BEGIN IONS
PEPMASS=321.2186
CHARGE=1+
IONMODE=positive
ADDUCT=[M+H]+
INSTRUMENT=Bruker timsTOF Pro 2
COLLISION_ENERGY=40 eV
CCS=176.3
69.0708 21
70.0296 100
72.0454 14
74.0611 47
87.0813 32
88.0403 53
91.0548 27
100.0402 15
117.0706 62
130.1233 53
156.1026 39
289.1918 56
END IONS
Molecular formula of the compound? C18H28N2O3. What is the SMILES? COCC(Cc1ccccc1)NC(=O)N1CCOC(C(C)C)C1.
